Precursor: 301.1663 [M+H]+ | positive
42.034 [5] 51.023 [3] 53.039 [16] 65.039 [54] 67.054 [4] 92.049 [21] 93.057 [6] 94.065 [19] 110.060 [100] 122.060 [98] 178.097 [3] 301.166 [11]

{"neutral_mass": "300.1586", "formula": "C16H20N4O2", "fragments": "122.060 C7H8NO+; 110.060 C6H8NO+; 92.049 C6H6N+", "rdbe": "9", "smiles": "COc1ncccc1CN(C)C(=O)c1n[nH]c2c1CCCC2", "name": "N-[(2-METHOXYPYRIDIN-3-YL)METHYL]-N-METHYL-4,5,6,7-TETRAHYDRO-1H-INDAZOLE-3-CARBOXAMIDE", "instrument": "Orbitrap ID-X, MSn scans merged into one pseudo-MS2", "collision_energy": "NCE 20/30/40/60 merged"}
